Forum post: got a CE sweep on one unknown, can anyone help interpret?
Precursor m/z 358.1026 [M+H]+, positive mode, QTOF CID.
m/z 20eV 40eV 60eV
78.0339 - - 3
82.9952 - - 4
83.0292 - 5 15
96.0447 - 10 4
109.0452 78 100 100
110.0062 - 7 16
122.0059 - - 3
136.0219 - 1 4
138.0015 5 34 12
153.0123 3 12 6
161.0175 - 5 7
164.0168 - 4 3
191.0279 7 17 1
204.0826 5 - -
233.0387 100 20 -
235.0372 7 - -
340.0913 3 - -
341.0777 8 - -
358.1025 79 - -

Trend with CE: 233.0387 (C11H9N2O2S+) dominant early, 109.0452 (C7H6F+) dominant late.
Provide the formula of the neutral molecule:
C18H16FN3O2S
Tentative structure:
Cc1cc(CSc2ncccc2C(=O)NCc2ccc(F)cc2)no1
